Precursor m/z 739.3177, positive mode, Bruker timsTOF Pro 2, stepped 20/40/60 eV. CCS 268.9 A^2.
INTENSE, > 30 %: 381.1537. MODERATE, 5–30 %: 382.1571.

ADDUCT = [2M+Na]+
NEUTRAL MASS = 358.1641
FORMULA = C18H22N4O4
PRECURSOR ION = C36H44N8NaO8+
